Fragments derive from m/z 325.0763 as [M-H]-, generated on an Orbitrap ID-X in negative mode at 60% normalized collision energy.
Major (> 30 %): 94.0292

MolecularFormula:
C16H14N4O2S
Identify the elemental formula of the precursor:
C16H13N4O2S-
functional_groups:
amide; pyridine; thiophene; pyrazole
Any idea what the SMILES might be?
C(=O)(c1cc(-c2cccs2)[nH]n1)N1CC(Oc2cccnc2)C1
